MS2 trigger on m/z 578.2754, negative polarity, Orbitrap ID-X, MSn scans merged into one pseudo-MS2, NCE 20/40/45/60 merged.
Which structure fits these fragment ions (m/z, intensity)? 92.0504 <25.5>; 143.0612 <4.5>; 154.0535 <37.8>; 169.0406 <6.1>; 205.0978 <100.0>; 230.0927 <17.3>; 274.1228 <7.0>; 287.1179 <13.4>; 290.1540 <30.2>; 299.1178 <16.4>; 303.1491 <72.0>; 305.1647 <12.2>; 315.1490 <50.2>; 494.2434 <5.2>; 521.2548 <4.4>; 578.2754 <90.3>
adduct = [M-H]-
formula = C34H37N5O4
class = Benzenoids > Benzene and substituted derivatives > Anilides
smiles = Cc1c(NC(=O)c2ccc(C(C)(C)C)cc2)cccc1-c1cn(C)c(=O)c(Nc2ccc(C(=O)N3CCOCC3)cc2)n1
